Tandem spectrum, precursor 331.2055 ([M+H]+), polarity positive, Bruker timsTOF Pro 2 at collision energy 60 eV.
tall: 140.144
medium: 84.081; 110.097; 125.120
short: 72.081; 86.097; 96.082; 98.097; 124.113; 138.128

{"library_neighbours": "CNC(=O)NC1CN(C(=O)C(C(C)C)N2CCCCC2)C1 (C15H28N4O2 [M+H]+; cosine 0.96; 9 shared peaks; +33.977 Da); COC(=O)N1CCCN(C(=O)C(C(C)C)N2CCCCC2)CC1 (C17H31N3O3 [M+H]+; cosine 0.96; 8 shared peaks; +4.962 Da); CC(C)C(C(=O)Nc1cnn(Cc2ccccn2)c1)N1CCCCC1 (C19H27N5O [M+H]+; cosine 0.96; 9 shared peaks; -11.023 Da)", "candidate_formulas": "C16H30N2O3S (+1.5 ppm), C12H29F2N4O2P (-4.2 ppm), C14H27FN6S (-6.0 ppm), C18H28F2O3 (-7.4 ppm), C12H26N8OS (+9.7 ppm); 22 CHNOPSFCl formulas within 10 ppm", "formula": "C16H30N2O3S", "precursor_ion": "C16H31N2O3S+", "fragments": "140.144 C9H18N+; 110.097 C7H12N+; 84.081 C5H10N+", "smiles": "CC(C)C(C(=O)NCC1CCCCS1(=O)=O)N1CCCCC1"}
